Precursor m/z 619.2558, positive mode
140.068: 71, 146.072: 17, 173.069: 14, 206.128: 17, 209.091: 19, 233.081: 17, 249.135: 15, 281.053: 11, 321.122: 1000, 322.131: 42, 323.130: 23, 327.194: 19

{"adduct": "[2M+Na]+", "formula": "C14H19FN2O4", "groups": "alcohol, urea, benzene ring, morpholine, aryl fluoride", "smiles": "O=C(NCCOc1cccc(F)c1)N1CCOC(CO)C1", "name": "N-[2-(3-fluorophenoxy)ethyl]-2-(hydroxymethyl)morpholine-4-carboxamide", "instrument": "Bruker timsTOF Pro 2", "collision_energy": "60 eV", "ccs": "232.1"}
